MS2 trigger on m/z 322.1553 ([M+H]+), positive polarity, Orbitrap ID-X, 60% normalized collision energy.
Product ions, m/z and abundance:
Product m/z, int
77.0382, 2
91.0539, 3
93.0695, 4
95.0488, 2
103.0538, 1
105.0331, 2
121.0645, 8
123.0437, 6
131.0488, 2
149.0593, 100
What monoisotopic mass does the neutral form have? 321.1477
What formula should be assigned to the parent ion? C19H20N3O2+
Write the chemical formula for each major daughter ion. 149.0593 C9H9O2+, 123.0437 C7H7O2+, 121.0645 C8H9O+
Assignment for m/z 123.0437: C7H7O2+
Fragment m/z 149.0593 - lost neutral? C10H11N3
Key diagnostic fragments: 91.0539 = benzyl/tropylium
Formula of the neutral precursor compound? C19H19N3O2
Index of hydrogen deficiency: 12
Please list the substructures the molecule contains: tertiary amine, benzene ring, imidazole
Propose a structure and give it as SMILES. c1ccc2c(c1)ncn2C1CN(Cc2ccc3c(c2)OCCO3)C1
